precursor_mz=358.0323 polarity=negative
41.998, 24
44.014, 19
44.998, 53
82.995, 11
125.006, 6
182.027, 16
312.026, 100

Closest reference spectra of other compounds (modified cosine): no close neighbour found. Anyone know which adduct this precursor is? [M+HCOO]-. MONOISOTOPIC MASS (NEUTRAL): 313.0340. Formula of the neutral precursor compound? C14H13ClFNO2S. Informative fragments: 41.998 = cyanate. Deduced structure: O=C(NCCC(O)c1cccs1)c1c(F)cccc1Cl. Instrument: Orbitrap ID-X. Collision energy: stepped or merged NCE 15/20/60.
